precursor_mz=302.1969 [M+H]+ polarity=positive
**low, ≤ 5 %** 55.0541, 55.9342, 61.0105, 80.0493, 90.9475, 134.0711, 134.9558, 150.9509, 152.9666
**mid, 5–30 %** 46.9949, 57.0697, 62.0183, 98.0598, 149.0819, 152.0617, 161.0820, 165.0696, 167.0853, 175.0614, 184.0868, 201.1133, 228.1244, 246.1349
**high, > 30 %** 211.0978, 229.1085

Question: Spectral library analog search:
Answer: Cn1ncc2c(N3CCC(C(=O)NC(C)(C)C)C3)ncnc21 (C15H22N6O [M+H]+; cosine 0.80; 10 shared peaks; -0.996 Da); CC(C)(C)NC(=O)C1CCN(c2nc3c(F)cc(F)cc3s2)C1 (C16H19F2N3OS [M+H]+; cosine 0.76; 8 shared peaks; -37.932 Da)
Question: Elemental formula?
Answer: C16H23N5O
Question: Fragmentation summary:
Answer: 229.1085 C12H13N4O+, 228.1244 C12H14N5+, 211.0978 C12H11N4+, 98.0598 C5H8NO+, 57.0697 C4H9+
Question: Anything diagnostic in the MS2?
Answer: 57.0697 = butyl cation
Question: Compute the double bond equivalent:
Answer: 8
Question: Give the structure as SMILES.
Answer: N1(c2nc3cccnc3n2C)CCC(C(=O)NC(C)(C)C)C1
Question: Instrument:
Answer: Orbitrap ID-X
Question: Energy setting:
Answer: NCE 60
